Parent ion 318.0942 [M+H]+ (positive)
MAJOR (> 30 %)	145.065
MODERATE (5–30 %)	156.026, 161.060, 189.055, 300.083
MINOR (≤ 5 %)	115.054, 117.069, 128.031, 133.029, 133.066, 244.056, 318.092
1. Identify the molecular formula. C17H13F2NO3
2. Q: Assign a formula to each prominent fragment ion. 300.083 C17H12F2NO2+, 189.055 C11H9O3+, 161.060 C10H9O2+, 156.026 C7H4F2NO+, 145.065 C10H9O+, 133.029 C8H5O2+
3. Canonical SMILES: CC1(C(=O)Nc2ccc(F)cc2F)Cc2ccccc2C(=O)O1
4. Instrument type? Bruker timsTOF Pro 2
5. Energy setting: 20 eV
6. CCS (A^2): 167.8
